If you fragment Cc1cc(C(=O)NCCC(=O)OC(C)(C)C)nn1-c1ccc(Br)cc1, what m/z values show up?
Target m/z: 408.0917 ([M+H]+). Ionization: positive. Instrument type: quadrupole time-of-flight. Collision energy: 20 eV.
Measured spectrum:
[262.981 <5%> [C11H8BrN2O+]; 334.019 <10%> [C14H13BrN3O2+]; 352.030 <100%> [C14H15BrN3O3+]; 408.093 <41%> [C18H23BrN3O3+]]
